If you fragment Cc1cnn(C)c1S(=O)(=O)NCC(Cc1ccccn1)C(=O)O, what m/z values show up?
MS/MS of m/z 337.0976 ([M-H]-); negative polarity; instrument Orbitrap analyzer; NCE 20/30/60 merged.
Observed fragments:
<pre>
* 77.965	34 <NO2S->
* 79.981	6 <H2NO2S->
* 174.033	100 <C5H8N3O2S->
* 337.097	18 <C14H17N4O4S->
</pre>
